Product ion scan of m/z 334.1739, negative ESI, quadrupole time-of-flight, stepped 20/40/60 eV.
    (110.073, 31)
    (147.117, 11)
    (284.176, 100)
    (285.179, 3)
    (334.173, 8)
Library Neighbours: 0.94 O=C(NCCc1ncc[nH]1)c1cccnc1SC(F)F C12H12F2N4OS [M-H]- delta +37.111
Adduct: [M-H]-
Neutral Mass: 335.1809
Candidate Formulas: C10H25ClF3N7 (-0.1 ppm), C18H23F2N3O (+0.8 ppm), C17H28ClF2NO (-4.7 ppm), C11H26N7O3P (-6.9 ppm), C17H31Cl2NO (+8.7 ppm); 28 CHNOPSFCl formulas within 10 ppm
Formula: C18H23F2N3O
Groups: amide; benzene ring; imidazole
Smiles: CCC(C)C(C(=O)NCCc1nccn1C(F)F)c1ccccc1
